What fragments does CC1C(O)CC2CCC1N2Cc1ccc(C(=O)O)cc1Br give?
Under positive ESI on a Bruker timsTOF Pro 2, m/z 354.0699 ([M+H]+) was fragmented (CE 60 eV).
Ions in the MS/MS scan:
x=77.0391 y=0.02 C6H5+
x=78.0471 y=0.07 C6H6+
x=94.0659 y=0.02 C6H8N+
x=105.0342 y=0.03 C7H5O+
x=106.0422 y=0.09 C7H6O+
x=116.0264 y=0.02 C8H4O+
x=134.0372 y=0.06 C8H6O2+
x=184.9606 y=1.00 C7H6BrO+
x=212.9556 y=0.76 C8H6BrO2+
